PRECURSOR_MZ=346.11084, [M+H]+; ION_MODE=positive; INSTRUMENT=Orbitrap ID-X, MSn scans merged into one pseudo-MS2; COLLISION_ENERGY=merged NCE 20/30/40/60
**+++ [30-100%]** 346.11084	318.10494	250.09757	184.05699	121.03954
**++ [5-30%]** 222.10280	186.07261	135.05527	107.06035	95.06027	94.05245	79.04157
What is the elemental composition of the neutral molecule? C16H13F2N5O2. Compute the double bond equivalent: 12. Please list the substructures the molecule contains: amide, benzene ring, pyridine. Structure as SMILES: Cc1c(C(=O)Nc2cccnc2)nnn1-c1ccc(OC(F)F)cc1.
